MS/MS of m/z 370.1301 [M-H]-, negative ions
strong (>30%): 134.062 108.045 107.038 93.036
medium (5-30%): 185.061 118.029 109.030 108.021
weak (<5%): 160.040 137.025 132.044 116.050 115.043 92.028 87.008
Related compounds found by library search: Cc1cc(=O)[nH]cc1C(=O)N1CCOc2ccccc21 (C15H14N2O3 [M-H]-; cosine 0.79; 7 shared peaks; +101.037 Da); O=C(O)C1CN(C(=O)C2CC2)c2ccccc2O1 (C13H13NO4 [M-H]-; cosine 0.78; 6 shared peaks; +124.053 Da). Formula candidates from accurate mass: C20H21NO6 (+1.3 ppm), C10H19F6N5O3 (-4.9 ppm), C11H20F3N7O2S (+6.1 ppm), C17H25NO6S (-7.8 ppm); 82 CHNOPSFCl formulas within 10 ppm. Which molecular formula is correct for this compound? C20H21NO6. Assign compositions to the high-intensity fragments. 134.062 C8H8NO-; 108.045 C6H6NO-; 107.038 C6H5NO-. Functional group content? carboxylic acid, amide, benzene ring, morpholine. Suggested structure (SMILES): C(=O)(c1ccccc1Oc1ccccc1OCC)N1CCOC(C(=O)O)C1. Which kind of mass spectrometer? Bruker timsTOF Pro 2. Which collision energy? 60 eV. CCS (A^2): 187.2.
